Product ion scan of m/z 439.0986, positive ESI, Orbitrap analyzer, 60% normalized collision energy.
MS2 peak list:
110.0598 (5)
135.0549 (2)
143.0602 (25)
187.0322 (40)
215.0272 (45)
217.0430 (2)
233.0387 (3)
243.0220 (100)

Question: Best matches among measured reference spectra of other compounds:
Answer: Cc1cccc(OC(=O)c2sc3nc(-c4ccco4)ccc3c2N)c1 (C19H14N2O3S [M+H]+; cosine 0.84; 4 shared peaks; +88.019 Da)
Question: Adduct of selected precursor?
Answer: [M+H]+
Question: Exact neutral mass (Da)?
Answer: 438.0917
Question: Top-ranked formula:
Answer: C22H19ClN4O2S
Question: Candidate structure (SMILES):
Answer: Cc1ccc2nc3sc(C(=O)N4CCN(c5cccc(Cl)c5)CC4)cc3c(=O)n2c1
